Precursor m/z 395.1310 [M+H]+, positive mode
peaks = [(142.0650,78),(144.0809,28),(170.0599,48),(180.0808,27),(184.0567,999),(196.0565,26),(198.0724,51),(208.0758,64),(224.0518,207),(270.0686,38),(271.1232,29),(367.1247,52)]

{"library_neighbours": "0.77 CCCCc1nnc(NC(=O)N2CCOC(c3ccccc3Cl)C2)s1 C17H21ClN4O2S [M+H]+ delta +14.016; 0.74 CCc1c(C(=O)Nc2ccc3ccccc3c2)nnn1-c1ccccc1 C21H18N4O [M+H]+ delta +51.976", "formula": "C21H16F2N4O2", "fragments": "170.0599 C11H8NO+, 142.0650 C10H8N+", "smiles": "Cc1c(C(=O)Nc2cccc3ccccc23)nnn1-c1ccc(OC(F)F)cc1", "name": "1-[4-(difluoromethoxy)phenyl]-5-methyl-N-(1-naphthyl)-1H-1,2,3-triazole-4-carboxamide", "instrument": "Orbitrap ID-X", "collision_energy": "30% (normalized)"}
